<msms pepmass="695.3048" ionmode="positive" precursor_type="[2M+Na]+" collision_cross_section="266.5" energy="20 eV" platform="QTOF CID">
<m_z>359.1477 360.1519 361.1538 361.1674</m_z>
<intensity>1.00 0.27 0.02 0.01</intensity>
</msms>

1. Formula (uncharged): C19H20N4O2
